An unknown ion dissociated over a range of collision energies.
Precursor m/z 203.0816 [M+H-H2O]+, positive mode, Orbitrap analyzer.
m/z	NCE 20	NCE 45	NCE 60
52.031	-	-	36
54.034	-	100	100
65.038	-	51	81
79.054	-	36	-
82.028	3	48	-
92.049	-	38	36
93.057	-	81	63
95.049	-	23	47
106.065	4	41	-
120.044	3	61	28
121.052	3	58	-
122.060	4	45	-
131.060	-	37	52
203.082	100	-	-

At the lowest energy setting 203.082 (C11H11N2O2+) is the base peak; at the highest, 54.034 (C3H4N+) is.
Deduce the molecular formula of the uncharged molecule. C11H12N2O3. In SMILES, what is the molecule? Cc1cc(-n2c(C)cc(C(=O)O)c2C)no1.
